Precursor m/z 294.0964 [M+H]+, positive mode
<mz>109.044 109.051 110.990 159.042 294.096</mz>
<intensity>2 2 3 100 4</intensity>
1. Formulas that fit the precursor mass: C9H16ClN5O4 (+0.1 ppm), C8H16N5O5P (+0.7 ppm), C13H10F3N5 (+1.0 ppm), C14H15NO6 (-2.8 ppm), C10H17ClFN5S (+4.8 ppm); 14 CHNOPSFCl formulas within 5 ppm
2. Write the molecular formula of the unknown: C13H10F3N5
3. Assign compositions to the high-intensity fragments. 159.042 C8H6F3+
4. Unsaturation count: 10
5. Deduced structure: c1nc(NCc2cccc(C(F)(F)F)c2)c2cn[nH]c2n1
6. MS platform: Orbitrap ID-X
7. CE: NCE 45
